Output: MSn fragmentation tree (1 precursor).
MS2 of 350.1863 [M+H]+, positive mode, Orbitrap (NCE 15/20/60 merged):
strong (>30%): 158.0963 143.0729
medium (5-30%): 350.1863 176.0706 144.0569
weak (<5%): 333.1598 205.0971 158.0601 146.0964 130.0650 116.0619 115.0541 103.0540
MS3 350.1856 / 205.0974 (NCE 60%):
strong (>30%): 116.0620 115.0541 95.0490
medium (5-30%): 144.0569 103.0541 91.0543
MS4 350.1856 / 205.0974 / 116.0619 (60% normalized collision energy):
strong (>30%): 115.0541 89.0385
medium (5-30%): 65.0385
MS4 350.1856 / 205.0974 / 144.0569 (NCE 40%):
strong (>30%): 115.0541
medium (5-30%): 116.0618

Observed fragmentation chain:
C21H24N3O2+, minus C10H11N gives C11H13N2O2+, minus C2H5N2O2 gives C9H8+
C21H24N3O2+, minus C10H11N gives C11H13N2O2+, minus CH5N2O gives C10H8O+
formula	C21H23N3O2
class	Tryptamines and derivatives
smiles	Cc1[nH]c2ccccc2c1CCNCc1ccc(C=CC(=O)NO)cc1
name	Panobinostat
